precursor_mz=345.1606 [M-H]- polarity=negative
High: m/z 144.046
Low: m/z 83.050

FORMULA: C22H22N2O2
SMILES: O=C(c1cc2ccccc2c(=O)[nH]1)N1CCCC(c2ccccc2)CC1
INSTRUMENT: Bruker timsTOF Pro 2
COLLISION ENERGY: 60 eV
CCS: 186.0
